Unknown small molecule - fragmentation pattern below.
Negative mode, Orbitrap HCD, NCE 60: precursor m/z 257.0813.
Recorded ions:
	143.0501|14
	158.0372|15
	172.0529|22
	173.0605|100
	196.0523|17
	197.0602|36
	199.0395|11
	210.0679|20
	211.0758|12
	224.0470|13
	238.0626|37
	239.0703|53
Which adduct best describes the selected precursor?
[M-H]-
Neutral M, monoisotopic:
258.0892
Determine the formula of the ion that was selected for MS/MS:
C15H13O4-
Peak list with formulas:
239.0703 C15H11O3-, 210.0679 C14H10O2-, 197.0602 C13H9O2-, 196.0523 C13H8O2-, 173.0605 C11H9O2-, 172.0529 C11H8O2-, 158.0372 C10H6O2-, 143.0501 C10H7O-
What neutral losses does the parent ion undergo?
H2O (water) to 239.0703
Give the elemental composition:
C15H14O4
Classification:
Benzenoids > Naphthalenes > Naphthols and derivatives
Substructure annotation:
ketone, phenol, alcohol, benzene ring
Deduced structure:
c1ccc2cc(O)c(C(C)=O)c3c2c1OC(C)(O)C3
Record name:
Beijinchrome D
